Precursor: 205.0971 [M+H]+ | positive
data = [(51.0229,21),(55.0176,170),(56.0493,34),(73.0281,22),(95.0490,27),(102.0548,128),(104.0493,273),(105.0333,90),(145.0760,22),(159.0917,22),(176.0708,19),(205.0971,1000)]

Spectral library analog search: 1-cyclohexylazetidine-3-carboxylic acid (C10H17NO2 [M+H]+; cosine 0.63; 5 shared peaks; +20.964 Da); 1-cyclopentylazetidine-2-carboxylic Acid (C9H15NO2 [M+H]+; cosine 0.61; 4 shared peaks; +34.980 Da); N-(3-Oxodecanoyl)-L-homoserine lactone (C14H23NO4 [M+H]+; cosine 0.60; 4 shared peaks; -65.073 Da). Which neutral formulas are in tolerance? C11H12N2O2 (-0.3 ppm), C6H13ClN6 (+3.9 ppm). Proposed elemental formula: C11H12N2O2. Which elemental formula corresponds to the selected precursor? C11H13N2O2+. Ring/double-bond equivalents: 7. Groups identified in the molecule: carboxylic acid, benzene ring. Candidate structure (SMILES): O=C(O)C1CN=C(c2ccccc2)NC1. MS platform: Orbitrap ID-X, MSn scans merged into one pseudo-MS2. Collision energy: merged NCE 20/40/45/60.
